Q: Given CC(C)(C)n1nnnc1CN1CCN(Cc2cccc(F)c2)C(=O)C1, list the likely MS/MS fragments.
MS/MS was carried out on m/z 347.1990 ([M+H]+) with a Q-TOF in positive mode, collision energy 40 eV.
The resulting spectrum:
mz,rel_int,ion
221.1099,14,C12H14FN2O+
209.1075,6,
193.1143,100,C11H14FN2+
178.0926,6,C10H11FN2+
164.0912,4,
152.0877,13,C9H11FN+
150.0712,9,C9H9FN+
140.0949,12,
125.0833,10,
123.0610,6,C8H8F+
111.0544,5,C5H7N2O+
109.0457,39,C7H6F+
CCS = 191.8
